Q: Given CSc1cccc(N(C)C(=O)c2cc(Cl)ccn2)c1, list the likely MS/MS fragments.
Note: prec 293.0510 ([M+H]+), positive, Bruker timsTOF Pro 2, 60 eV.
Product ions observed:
high [30-100%]	76.0188 [C5H2N+]	111.9954 [C5H3ClN+]
low [0-5%]	75.0110 [C5HN+]	84.9846	120.0811	130.0060
CCS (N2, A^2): 163.5
